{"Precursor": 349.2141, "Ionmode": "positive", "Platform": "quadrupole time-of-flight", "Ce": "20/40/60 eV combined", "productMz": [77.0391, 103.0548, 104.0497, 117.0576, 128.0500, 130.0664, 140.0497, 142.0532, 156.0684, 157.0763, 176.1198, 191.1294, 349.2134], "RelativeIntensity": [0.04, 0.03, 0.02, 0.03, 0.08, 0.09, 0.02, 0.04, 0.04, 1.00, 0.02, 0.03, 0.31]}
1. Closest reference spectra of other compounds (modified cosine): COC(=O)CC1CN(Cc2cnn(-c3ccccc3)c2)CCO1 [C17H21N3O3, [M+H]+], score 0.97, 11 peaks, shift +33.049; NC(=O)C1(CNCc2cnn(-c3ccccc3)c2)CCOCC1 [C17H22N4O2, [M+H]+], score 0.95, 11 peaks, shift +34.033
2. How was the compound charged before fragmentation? [M+H]+
3. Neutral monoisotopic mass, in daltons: 348.2062
4. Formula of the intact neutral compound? C20H24N6
5. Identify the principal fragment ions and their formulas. 191.1294 C10H15N4+, 157.0763 C10H9N2+, 156.0684 C10H8N2+, 142.0532 C9H6N2+, 128.0500 C9H6N+, 77.0391 C6H5+
6. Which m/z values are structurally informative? 77.0391 = phenyl
7. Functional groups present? secondary amine, benzene ring, piperidine, pyrazole
8. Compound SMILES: Cc1ccc(N2CCCC(NCc3cnn(-c4ccccc4)c3)C2)nn1
